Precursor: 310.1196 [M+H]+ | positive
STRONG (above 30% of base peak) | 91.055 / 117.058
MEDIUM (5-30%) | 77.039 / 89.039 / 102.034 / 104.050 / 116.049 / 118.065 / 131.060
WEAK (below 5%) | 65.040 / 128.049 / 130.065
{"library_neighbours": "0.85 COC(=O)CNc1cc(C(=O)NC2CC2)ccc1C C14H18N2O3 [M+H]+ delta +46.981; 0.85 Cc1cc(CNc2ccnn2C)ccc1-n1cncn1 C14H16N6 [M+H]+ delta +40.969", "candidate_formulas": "C17H15N3O3 (+3.2 ppm), C9H16F5N3O3 (+3.7 ppm), C13H19F3NO2P (+5.7 ppm), C14H19N3O3S (-7.7 ppm); 39 CHNOPSFCl formulas within 10 ppm", "formula": "C17H15N3O3", "groups": "amide, benzene ring", "smiles": "NC(=O)c1ccccc1OCc1nc(Cc2ccccc2)no1", "instrument": "Bruker timsTOF Pro 2", "collision_energy": "60 eV"}
